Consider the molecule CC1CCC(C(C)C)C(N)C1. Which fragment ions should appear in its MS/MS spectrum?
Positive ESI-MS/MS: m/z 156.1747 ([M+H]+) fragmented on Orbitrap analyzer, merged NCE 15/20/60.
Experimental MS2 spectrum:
(41.038,11%) = C3H5+,(55.054,70%) = C4H7+
(57.070,24%) = C4H9+,(69.070,17%) = C5H9+
(83.085,100%) = C6H11+,(97.101,12%) = C7H13+
(139.148,11%) = C10H19+,(156.175,18%) = C10H22N+
